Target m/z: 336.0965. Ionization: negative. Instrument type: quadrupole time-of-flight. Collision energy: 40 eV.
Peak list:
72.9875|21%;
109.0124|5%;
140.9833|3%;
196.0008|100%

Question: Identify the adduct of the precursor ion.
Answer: [M-H]-
Question: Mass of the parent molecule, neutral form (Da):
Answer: 337.1031
Question: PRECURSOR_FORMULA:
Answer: C14H18N5OS2-
Question: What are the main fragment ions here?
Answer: 196.0008 C7H6N3S2-
Question: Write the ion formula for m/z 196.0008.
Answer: C7H6N3S2-
Question: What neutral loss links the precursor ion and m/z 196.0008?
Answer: C7H12N2O
Question: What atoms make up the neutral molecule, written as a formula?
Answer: C14H19N5OS2
Question: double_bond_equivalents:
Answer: 8
Question: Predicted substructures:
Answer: tertiary amine; urea; piperidine; thiophene
Question: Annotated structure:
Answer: Cc1ccsc1-c1nsc(NC(=O)NC2CCN(C)CC2)n1
